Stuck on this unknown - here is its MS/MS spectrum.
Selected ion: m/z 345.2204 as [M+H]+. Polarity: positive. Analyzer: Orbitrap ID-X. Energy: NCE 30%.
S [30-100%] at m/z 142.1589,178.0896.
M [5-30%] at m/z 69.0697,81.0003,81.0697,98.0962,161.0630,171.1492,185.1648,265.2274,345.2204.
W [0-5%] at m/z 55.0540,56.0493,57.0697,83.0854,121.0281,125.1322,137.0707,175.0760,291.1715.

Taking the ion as [M+H]+, the neutral mass is 345.2204 - 1.0073 = 344.2131 Da.
Got 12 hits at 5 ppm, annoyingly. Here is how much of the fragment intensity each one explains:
C17H32N2O3S -0.7 ppm, 98%
C15H26F2N6O -1.4 ppm, 85%
C18H25FN6 +1.9 ppm, 38%
C10H29FN8O2S +3.8 ppm, 82%
C12H27F3N6O2 -4.8 ppm, 49%
Best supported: C17H32N2O3S, mass error -0.7 ppm, RDBE 3.
With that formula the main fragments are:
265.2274 C16H29N2O+, loss of CH4O2S
185.1648 C10H21N2O+, loss of C7H12O2S
178.0896 C7H16NO2S+, loss of C10H17NO
171.1492 C9H19N2O+, loss of C8H14O2S
161.0630 C7H13O2S+, loss of C10H20N2O
142.1589 C9H20N+, loss of C8H13NO3S
98.0962 C6H12N+, loss of C11H21NO3S
81.0697 C6H9+, loss of C11H24N2O3S
69.0697 C5H9+, loss of C12H24N2O3S
Explained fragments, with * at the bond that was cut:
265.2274 *C1CCCC(NC(=O)NCCC2CCCCC2C)C1
185.1648 *NC(=O)NCCC1CCCCC1C
178.0896 *NC1CCCC(S(C)(=O)=O)C1
161.0630 *C1CCCC(S(C)(=O)=O)C1
In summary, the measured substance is CC1CCCCC1CCNC(=O)NC1CCCC(S(C)(=O)=O)C1, of composition C17H32N2O3S.
